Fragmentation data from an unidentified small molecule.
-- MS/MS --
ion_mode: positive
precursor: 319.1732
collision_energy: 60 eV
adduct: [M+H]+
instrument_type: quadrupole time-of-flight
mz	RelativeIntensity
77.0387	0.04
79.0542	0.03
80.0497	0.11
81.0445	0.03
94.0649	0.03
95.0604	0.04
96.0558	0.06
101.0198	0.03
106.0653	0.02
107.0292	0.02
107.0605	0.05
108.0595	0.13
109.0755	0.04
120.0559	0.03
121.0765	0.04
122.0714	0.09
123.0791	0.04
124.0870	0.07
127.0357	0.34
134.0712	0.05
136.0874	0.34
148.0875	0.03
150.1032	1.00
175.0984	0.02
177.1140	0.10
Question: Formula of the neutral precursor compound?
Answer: C17H20F2N4
Question: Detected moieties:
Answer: tertiary amine, benzene ring, piperazine, pyrazole, aryl fluoride
Question: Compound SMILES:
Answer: Fc1cccc(F)c1CN1CCN(c2cc(C3CC3)n[nH]2)CC1
